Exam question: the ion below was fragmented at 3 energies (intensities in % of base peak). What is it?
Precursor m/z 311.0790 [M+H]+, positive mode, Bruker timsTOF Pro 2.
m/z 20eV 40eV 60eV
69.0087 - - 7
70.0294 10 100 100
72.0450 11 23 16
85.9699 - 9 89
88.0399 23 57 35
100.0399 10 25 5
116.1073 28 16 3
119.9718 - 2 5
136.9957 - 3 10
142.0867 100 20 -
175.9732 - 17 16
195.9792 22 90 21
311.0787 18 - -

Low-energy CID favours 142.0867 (C7H12NO2+), whereas high-energy CID favours 70.0294 (C3H4NO+).
FRAGMENTS: 195.9792 C4HF3N3OS+, 142.0867 C7H12NO2+, 116.1073 C6H14NO+, 100.0399 C4H6NO2+, 88.0399 C3H6NO2+, 72.0450 C3H6NO+, 70.0294 C3H4NO+
FORMULA: C10H13F3N4O2S
SMILES: N1(C(=O)Nc2nnc(C(F)(F)F)s2)CCOCC1CC
NAME: 3-ethyl-N-[5-(trifluoromethyl)-1,3,4-thiadiazol-2-yl]morpholine-4-carboxamide
